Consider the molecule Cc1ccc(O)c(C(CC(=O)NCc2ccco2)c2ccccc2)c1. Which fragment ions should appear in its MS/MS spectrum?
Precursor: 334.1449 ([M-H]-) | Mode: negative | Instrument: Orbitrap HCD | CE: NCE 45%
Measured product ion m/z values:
79.0183 16 C5H3O-
96.0448 100 C5H6NO-
107.0496 15 C7H7O-
138.0552 26 C7H8NO2-
159.0443 20 C10H7O2-
209.0962 84 C15H13O-
235.0754 14 C16H11O2-
237.0910 37 C16H13O2-
